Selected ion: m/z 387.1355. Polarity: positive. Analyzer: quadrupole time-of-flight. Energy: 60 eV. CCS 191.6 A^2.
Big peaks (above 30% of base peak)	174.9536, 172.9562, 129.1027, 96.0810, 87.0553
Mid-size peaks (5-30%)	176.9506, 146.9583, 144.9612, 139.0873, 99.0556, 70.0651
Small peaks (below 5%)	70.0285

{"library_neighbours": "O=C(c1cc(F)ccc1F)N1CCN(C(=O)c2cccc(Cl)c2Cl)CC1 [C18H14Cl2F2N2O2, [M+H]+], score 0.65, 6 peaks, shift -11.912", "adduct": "[M+H]+", "neutral_mass": "386.1276", "candidate_formulas": "C24H14N6 (+0.6 ppm), C9H23F4N6O2PS (+1.4 ppm), C17H24Cl2N4O2 (+1.5 ppm); 142 CHNOPSFCl formulas within 10 ppm", "formula": "C17H24Cl2N4O2", "groups": "amide, tertiary amine, urea, benzene ring, pyrrolidine, aryl chloride", "name": "3,5-dichloro-N-[1-(2-{[(propan-2-yl)carbamoyl]amino}ethyl)pyrrolidin-3-yl]benzamide", "smiles": "CC(C)NC(=O)NCCN1CCC(NC(=O)c2cc(Cl)cc(Cl)c2)C1"}
